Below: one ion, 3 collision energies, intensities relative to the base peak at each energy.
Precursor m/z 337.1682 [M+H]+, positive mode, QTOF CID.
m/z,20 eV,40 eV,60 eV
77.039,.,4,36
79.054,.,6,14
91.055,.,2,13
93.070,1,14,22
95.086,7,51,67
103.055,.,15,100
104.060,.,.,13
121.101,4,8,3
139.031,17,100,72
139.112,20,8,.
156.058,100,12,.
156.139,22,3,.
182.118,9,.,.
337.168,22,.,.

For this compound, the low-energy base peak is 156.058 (C8H11ClN+) and the high-energy base peak is 103.055 (C8H7+).
Formula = C18H25ClN2O2
Smiles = O=C(NCCc1cccc(Cl)c1)NC1CCCC12CCOCC2
